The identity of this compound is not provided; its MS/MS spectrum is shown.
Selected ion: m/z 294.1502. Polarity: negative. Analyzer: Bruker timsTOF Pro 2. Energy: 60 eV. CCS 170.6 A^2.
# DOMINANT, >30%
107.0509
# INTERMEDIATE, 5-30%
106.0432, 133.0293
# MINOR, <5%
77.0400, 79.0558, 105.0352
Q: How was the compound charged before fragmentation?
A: [M-H]-
Q: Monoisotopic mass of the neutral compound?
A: 295.1572
Q: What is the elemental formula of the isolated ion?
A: C19H20NO2-
Q: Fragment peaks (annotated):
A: 133.0293 C8H5O2-; 107.0509 C7H7O-; 106.0432 C7H6O-
Q: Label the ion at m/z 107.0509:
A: C7H7O-
Q: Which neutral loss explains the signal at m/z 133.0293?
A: C11H15N
Q: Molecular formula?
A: C19H21NO2
Q: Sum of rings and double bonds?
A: 10
Q: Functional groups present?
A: amide; phenol; benzene ring
Q: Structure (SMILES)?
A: c1cccc(CC(NC(=O)Cc2ccccc2O)C2CC2)c1
